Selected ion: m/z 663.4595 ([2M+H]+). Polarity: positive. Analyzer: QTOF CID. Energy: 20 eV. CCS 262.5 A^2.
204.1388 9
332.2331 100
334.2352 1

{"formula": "C19H29N3O2", "groups": "amide; lactam; aniline nitrogen; benzene ring", "smiles": "Cc1c(NC(C)C(C)C)cccc1C(=O)NC1CCC(=O)N(C)C1"}
